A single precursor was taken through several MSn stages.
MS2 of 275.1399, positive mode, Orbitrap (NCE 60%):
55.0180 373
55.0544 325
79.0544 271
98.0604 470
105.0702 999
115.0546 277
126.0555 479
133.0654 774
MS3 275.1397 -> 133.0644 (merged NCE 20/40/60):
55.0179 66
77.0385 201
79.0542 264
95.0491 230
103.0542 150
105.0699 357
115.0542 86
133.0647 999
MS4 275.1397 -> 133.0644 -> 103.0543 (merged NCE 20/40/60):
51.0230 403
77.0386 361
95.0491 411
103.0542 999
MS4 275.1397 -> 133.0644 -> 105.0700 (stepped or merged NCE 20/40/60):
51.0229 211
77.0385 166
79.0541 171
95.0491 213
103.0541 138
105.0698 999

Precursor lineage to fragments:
C15H19N2O3+ -(C6H10N2O2)-> C9H9O+ -(CH2O)-> C8H7+
C15H19N2O3+ -(C6H10N2O2)-> C9H9O+ -(CO)-> C8H9+
- Adduct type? [M+H]+
- Molecular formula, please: C15H18N2O3
- What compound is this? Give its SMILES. O=C1CC(C(=O)NC2c3ccccc3CC2O)CCN1
